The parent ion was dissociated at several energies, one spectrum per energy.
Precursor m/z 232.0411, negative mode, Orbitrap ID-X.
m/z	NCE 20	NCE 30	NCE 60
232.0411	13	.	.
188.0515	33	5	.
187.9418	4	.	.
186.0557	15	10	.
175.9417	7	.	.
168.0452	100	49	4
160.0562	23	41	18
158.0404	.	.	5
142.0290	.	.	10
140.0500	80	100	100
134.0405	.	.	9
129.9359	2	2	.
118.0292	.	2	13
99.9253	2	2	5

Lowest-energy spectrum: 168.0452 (C11H6NO-) on top. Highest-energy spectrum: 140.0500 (C10H6N-) on top.
Q: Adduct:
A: [M-H]-
Q: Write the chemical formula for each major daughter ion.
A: 188.0515 C11H7FNO-; 168.0452 C11H6NO-; 160.0562 C10H7FN-; 140.0500 C10H6N-
Q: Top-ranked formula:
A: C12H8FNO3
Q: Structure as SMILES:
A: O=C(O)c1ccc(=O)n(-c2ccccc2F)c1
